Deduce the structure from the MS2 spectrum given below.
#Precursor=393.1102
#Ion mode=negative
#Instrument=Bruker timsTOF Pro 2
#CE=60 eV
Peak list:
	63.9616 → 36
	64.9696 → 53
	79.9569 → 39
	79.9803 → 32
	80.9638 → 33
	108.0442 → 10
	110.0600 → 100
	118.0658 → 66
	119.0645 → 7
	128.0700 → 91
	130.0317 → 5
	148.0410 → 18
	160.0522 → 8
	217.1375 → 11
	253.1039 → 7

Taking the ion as [M-H]-, the neutral mass is 393.1102 + 1.0073 = 394.1175 Da.
Accurate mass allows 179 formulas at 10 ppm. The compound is C16H21F3N2O4S (+0.2 ppm, 6 rings plus double bonds).
Formulas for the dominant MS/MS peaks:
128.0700 C4H9F3N-, loss of C12H11NO4S
118.0658 C8H8N-, loss of C8H12F3NO4S
110.0600 C6H8NO-, loss of C10H12F3NO3S
79.9803 H2NO2S-, loss of C16H18F3NO2
79.9569 O3S-, loss of C16H20F3N2O
64.9696 HO2S-, loss of C16H19F3N2O2
63.9616 O2S-, loss of C16H20F3N2O2
Substructure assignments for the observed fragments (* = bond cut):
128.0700 *CN(*)CCC(F)(F)F
118.0658 *CN(*)Cc1ccccc1
110.0600 *C(=O)C1CCN(*)CC1
Thus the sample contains 1-[benzyl(3,3,3-trifluoropropyl)sulfamoyl]piperidine-4-carboxylic acid (C16H21F3N2O4S), drawn as C(F)(F)(F)CCN(Cc1ccccc1)S(=O)(=O)N1CCC(C(=O)O)CC1.
